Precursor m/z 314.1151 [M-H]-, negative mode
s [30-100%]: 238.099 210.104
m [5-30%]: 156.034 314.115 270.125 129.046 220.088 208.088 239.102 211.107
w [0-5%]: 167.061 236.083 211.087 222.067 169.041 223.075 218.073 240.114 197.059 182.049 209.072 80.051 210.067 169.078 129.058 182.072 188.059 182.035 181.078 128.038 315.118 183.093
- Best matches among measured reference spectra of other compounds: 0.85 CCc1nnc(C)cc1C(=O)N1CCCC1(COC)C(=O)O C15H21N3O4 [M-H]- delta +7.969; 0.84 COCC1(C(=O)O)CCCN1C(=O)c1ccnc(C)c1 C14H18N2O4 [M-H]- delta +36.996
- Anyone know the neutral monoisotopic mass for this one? 315.1219
- Proposed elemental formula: C16H17N3O4
- Inferred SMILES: COCC1(C(=O)O)CCCN1C(=O)c1cccc2nccnc12
- Instrument: Bruker timsTOF Pro 2
- CE: stepped 20/40/60 eV
- Collision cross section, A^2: 170.7
